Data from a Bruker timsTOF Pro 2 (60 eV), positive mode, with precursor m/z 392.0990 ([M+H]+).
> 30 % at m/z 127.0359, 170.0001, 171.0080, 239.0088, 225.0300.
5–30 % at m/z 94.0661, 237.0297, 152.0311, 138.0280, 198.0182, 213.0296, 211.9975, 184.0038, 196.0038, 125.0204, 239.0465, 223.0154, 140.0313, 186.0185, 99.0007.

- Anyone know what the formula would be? C17H15F2N5O2S
- Groups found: amide; benzene ring; thiazole; aryl fluoride
- Write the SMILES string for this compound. Fc1ccc(-c2csc(NC(=O)c3cn(CC4(C)COC4)nn3)n2)cc1F
